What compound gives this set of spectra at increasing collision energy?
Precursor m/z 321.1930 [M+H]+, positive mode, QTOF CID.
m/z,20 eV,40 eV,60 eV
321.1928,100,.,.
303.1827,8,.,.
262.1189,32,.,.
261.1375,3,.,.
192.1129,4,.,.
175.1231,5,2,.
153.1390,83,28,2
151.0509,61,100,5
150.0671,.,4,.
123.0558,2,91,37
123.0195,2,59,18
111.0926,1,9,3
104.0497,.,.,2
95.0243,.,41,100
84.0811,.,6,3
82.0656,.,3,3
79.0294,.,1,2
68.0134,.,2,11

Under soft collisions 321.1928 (C16H25N4O3+) leads; under hard collisions 95.0243 (C4H3N2O+) leads.
Annotate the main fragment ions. 262.1189 C13H16N3O3+, 153.1390 C9H17N2+, 151.0509 C7H7N2O2+, 123.0558 C6H7N2O+, 123.0195 C5H3N2O2+, 95.0243 C4H3N2O+, 68.0134 C3H2NO+. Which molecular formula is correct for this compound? C16H24N4O3. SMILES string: CCCNC(=O)C1CCCN(C(=O)c2cnc(OCC)cn2)C1. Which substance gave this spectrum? 1-(5-ethoxypyrazine-2-carbonyl)-N-propylpiperidine-3-carboxamide.
